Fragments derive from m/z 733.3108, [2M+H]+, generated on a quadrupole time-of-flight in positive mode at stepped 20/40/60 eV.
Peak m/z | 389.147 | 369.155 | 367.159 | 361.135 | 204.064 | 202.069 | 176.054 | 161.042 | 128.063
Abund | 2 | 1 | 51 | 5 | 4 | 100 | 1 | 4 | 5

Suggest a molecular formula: C20H22N4OS
Substructure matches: amide, benzene ring, thiazole, alkyne
Please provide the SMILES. C#CCCC1(CCC(=O)NC(C)c2ccc(-c3csc(C)n3)cc2)N=N1
